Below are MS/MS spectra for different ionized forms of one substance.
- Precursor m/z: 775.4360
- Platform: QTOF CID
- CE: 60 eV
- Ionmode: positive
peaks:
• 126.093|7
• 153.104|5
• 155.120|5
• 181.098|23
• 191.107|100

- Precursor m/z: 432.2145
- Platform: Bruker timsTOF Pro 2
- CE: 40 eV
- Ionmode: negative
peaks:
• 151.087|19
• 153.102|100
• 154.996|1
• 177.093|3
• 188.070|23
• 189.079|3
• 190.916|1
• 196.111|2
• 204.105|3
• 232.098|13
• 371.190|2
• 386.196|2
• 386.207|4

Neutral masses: 387.2144 from 775.4360 as [2M+H]+; 387.2163 from 432.2145 as [M+HCOO]-.
Formula: C21H29N3O4
Fragments: from the [M+HCOO]- precursor, 386.207 C21H28N3O4-; 232.098 C13H14NO3-; 188.070 C11H10NO2-; 153.102 C8H13N2O-; 151.087 C8H11N2O-
Smiles: C=CCc1cc(CNC(=O)N2CCCC3C(=O)N(C)CC32)cc(OC)c1OC
